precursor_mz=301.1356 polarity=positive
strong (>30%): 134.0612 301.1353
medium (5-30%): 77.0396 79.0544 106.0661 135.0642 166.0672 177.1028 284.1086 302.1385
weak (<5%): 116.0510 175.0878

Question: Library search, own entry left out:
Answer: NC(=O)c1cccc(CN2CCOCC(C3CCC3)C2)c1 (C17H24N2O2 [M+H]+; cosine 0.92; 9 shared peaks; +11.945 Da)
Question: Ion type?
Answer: [M+H]+
Question: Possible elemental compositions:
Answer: C12H20F4N2S (0.0 ppm), C18H21O2P (+1.4 ppm), C17H17FN2O2 (+3.1 ppm), C10H25N2O4PS (+3.5 ppm); 37 CHNOPSFCl formulas within 10 ppm
Question: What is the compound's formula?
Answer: C17H17FN2O2
Question: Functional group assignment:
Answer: amide, tertiary amine, benzene ring, aryl fluoride
Question: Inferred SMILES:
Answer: Fc1cccc2c1CN(Cc1cccc(C(N)=O)c1)CCO2
Question: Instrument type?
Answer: Bruker timsTOF Pro 2
Question: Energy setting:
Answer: stepped 20/40/60 eV
Question: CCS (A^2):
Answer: 169.5
